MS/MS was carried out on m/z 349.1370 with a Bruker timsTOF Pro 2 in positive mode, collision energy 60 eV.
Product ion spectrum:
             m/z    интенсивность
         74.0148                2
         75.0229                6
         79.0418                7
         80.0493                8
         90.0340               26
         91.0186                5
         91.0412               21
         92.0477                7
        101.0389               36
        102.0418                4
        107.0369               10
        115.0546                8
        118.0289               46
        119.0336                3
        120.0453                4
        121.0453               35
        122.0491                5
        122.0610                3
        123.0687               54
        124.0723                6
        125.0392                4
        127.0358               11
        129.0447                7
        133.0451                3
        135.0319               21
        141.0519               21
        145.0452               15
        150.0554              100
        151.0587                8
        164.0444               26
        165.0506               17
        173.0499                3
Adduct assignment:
[M+H]+
If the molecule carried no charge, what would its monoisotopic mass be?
348.1285
Formula, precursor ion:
C18H19F2N2O3+
Which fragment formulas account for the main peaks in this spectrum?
164.0444 C10H6F2+, 150.0554 C8H8NO2+, 141.0519 C8H7F2+, 135.0319 C7H5NO2+, 121.0453 C8H6F+, 118.0289 C7H4NO+, 101.0389 C8H5+, 90.0340 C6H4N+
What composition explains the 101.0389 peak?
C8H5+
To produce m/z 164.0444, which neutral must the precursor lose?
C8H13N2O3
So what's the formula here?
C18H18F2N2O3
From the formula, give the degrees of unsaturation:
10
Detected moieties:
amide, alcohol, methoxy, benzene ring, pyridine, pyrrolidine, aryl fluoride
Can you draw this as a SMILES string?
COc1ccc(CC(=O)N2CC(O)CC2c2cc(F)ccc2F)nc1
Can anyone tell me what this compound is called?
1-[2-(2,5-difluorophenyl)-4-hydroxypyrrolidin-1-yl]-2-(5-methoxypyridin-2-yl)ethan-1-one
